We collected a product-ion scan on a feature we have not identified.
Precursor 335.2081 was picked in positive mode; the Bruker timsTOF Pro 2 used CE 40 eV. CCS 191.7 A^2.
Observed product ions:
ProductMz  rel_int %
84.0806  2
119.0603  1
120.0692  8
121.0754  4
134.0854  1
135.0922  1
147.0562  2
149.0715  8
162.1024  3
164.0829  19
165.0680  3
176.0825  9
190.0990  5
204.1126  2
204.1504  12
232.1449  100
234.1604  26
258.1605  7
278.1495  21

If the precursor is [M+H]+, then M = 335.2081 - 1.0073 = 334.2008 Da.
10 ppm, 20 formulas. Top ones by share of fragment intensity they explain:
C17H26N4O3 +1.0 ppm, 99%
C15H31N2O4P -4.0 ppm, 93%
C16H31ClN2O3 -4.5 ppm, 92%
C10H23FN10O2 +5.6 ppm, 97%
C13H22N10O +9.0 ppm, 99%
C17H26N4O3 and C13H22N10O explain the fragments about equally well. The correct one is C17H26N4O3 (+1.0 ppm, RDBE 7).
What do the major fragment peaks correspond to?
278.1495 C14H20N3O3+, loss of C3H7N
234.1604 C13H20N3O+, loss of C4H7NO2
232.1449 C13H18N3O+, loss of C4H9NO2
204.1504 C12H18N3+, loss of C5H9NO3
164.0829 C8H10N3O+, loss of C9H17NO2
Taken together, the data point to (2R)-4-methyl-2-{[2-(4-methylpiperazin-1-yl)pyridin-4-yl]formamido}pentanoic acid (C17H26N4O3; CC(C)CC(NC(=O)c1ccnc(N2CCN(C)CC2)c1)C(=O)O).
